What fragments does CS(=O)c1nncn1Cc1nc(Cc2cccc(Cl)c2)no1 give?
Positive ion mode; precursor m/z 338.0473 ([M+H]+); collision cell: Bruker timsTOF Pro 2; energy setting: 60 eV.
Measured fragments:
89.0393 27
90.0468 8
99.0003 17
125.0156 100
Collision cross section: 169.1
